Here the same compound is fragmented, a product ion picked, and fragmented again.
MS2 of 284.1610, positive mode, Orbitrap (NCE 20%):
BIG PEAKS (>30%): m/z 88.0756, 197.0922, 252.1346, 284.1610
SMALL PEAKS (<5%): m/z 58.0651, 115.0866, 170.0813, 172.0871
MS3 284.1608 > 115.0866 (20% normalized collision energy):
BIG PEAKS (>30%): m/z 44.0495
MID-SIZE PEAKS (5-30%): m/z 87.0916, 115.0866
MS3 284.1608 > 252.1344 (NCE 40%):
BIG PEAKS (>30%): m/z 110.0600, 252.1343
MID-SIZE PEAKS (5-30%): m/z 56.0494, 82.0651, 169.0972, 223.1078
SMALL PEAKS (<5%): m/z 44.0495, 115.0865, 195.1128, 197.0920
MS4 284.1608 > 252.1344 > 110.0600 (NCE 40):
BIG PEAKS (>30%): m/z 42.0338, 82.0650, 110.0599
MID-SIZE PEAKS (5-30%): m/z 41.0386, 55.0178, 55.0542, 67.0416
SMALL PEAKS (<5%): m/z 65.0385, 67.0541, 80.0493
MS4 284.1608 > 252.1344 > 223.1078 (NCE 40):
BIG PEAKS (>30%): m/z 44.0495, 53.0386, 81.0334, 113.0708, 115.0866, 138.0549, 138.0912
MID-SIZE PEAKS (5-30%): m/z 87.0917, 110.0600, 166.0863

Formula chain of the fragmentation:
C13H22N3O4+ -(C8H11NO3)-> C5H11N2O+
C13H22N3O4+ -(CH4O)-> C12H18N3O3+ -(C6H10N2O2)-> C6H8NO+
C13H22N3O4+ -(CH4O)-> C12H18N3O3+ -(CH3N)-> C11H15N2O3+
ADDUCT	[M+H]+
FORMULA	C13H21N3O4
NAME	4-[1-(2-methoxyethyl)-5-oxopyrrolidine-3-carbonyl]-1,4-diazepan-2-one
SMILES	COCCN1CC(C(=O)N2CCCNC(=O)C2)CC1=O
